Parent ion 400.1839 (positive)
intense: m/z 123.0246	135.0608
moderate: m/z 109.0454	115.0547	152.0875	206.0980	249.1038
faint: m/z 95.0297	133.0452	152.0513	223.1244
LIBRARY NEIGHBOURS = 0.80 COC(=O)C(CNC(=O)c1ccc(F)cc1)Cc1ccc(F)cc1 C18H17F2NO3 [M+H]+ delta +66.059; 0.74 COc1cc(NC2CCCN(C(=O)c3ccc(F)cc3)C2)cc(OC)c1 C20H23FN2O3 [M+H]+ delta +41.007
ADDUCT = [M+H]+
FORMULA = C22H23F2N3O2
FRAGMENTS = 249.1038 C13H14FN2O2+, 206.0980 C12H13FNO+, 152.0875 C9H11FN+, 135.0608 C9H8F+, 123.0246 C7H4FO+, 115.0547 C9H7+, 109.0454 C7H6F+, 95.0297 C6H4F+
DIAGNOSTIC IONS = 109.0454 = fluorobenzyl
SMILES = O=C(NC1CCN(C(=O)c2ccccc2F)CC1)NC1CC1c1cccc(F)c1
INSTRUMENT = Bruker timsTOF Pro 2
COLLISION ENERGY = 40 eV
CCS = 192.4
